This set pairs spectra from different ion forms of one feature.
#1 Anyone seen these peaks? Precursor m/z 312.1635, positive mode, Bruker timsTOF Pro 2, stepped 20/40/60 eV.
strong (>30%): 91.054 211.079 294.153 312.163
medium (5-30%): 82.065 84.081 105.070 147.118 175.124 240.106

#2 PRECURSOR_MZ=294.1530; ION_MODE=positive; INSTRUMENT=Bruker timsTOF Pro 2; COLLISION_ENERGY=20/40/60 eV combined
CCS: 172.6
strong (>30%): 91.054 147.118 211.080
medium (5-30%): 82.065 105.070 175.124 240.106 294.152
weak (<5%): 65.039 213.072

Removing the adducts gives 311.1562 from 312.1635 as [M+H]+, 311.1563 from 294.1530 as [M+H-H2O]+.
formula: C16H25NO3S
fragments: from the [M+H]+ precursor, 294.153 C16H24NO2S+, 240.106 C12H18NO2S+, 211.079 C11H15O2S+, 147.118 C11H15+, 91.054 C7H7+
smiles: CC(C)CCc1ccc(S(=O)(=O)N2CCC(O)CC2)cc1
name: 1-[4-(3-methylbutyl)benzenesulfonyl]piperidin-4-ol
